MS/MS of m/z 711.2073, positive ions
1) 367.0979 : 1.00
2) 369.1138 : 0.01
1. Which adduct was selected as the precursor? [2M+Na]+
2. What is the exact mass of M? 344.1085
3. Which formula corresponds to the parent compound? C17H14F2N4O2
4. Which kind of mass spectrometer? Bruker timsTOF Pro 2
5. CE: 20 eV
6. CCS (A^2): 265.8
